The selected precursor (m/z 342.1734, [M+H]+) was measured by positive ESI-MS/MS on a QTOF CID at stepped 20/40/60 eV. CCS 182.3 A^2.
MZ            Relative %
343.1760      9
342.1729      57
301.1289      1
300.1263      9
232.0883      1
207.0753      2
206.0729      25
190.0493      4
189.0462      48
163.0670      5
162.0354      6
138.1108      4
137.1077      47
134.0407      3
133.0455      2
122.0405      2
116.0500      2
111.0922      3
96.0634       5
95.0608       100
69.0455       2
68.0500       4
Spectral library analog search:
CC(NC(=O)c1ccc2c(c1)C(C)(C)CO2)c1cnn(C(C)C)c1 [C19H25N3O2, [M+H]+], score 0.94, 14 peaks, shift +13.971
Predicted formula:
C18H20FN5O
Assign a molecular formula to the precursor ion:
C18H21FN5O+
Top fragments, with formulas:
300.1263 C15H15FN5O+, 206.0729 C10H9FN3O+, 189.0462 C10H6FN2O+, 163.0670 C9H8FN2+, 137.1077 C8H13N2+, 95.0608 C5H7N2+
Output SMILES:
CC(NC(=O)c1c[nH]nc1-c1ccccc1F)c1cnn(C(C)C)c1
